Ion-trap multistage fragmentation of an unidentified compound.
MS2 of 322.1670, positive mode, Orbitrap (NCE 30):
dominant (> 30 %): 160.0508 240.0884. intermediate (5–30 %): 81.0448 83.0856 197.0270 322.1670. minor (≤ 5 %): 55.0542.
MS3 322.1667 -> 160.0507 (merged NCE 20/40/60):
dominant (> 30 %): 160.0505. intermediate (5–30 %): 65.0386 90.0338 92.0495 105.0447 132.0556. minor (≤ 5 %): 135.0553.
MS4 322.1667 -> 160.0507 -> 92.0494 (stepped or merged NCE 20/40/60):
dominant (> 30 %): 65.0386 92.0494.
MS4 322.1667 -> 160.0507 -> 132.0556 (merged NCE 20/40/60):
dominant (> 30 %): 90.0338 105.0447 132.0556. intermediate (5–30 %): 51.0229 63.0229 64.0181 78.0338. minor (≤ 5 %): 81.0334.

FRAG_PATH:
C18H20N5O+ -(C10H14N2)-> C8H6N3O+ -(CO)-> C7H6N3+
{"adduct": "[M+H]+", "formula": "C18H19N5O", "smiles": "O=C(Nc1nc2ccccc2n1C1CCCCC1)c1ccncn1"}
